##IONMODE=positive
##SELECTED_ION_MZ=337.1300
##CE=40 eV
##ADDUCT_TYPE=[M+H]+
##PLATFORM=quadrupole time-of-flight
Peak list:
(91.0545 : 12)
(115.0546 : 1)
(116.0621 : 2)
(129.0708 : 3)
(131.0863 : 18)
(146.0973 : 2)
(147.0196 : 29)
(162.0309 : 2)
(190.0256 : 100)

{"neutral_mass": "336.1222", "precursor_ion": "C18H17N4O3+", "fragments": "190.0256 C8H4N3O3+; 147.0196 C7H3N2O2+; 131.0863 C10H11+; 91.0545 C7H7+", "diagnostic_ions": "91.0545 = benzyl/tropylium", "formula": "C18H16N4O3", "rdbe": "13", "groups": "amide; benzene ring; pyridine; pyrrolidine; pyrimidine", "smiles": "O=C(c1cnc2[nH]c(=O)[nH]c(=O)c2c1)N1CCCC1c1ccccc1", "name": "6-(2-phenylpyrrolidine-1-carbonyl)-1H,2H,3H,4H-pyrido[2,3-d]pyrimidine-2,4-dione"}
